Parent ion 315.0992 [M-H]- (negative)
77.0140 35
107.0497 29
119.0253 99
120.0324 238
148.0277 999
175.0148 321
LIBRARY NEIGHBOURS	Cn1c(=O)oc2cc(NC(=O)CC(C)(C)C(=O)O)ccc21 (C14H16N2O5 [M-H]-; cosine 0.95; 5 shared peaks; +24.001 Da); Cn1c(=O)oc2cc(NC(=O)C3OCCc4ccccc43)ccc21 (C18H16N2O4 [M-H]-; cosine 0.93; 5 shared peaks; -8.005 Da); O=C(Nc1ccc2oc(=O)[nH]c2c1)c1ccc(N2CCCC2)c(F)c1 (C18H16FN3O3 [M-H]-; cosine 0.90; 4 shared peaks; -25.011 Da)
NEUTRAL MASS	316.1059
FORMULA	C16H16N2O5
FRAGMENTS	175.0148 C8H3N2O3-; 148.0277 C7H4N2O2-; 119.0253 C6H3N2O-
SMILES	Cn1c(=O)oc2cc(NC(=O)C3CC=CCC3C(=O)O)ccc21
NAME	6-[(3-methyl-2-oxo-2,3-dihydro-1,3-benzoxazol-6-yl)carbamoyl]cyclohex-3-ene-1-carboxylic acid
INSTRUMENT	Bruker timsTOF Pro 2
COLLISION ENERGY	60 eV
CCS	176.3
